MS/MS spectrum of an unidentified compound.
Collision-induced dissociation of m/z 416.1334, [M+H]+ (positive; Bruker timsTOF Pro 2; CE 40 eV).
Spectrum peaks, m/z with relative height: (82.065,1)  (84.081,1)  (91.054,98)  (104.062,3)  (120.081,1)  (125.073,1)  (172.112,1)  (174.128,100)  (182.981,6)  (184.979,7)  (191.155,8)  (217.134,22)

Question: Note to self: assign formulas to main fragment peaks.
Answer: 217.134 C13H17N2O+, 174.128 C12H16N+, 91.054 C7H7+
Question: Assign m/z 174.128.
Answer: C12H16N+
Question: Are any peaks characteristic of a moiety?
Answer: 91.054 = benzyl/tropylium
Question: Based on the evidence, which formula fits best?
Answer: C21H26BrN3O
Question: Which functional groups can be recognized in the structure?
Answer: tertiary amine; urea; benzene ring; piperidine; aryl bromide
Question: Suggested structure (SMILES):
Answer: CC(NC(=O)NC1CCN(Cc2ccccc2)CC1)c1ccccc1Br
